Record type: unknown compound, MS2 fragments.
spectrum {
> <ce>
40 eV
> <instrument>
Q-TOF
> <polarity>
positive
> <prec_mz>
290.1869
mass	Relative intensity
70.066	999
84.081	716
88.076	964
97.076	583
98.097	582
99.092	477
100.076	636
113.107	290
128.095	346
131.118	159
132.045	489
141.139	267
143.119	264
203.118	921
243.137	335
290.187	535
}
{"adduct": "[M+H]+", "formula": "C16H23N3O2", "smiles": "N#Cc1ccc(OCCCN2CCN(CCO)CC2)cc1"}
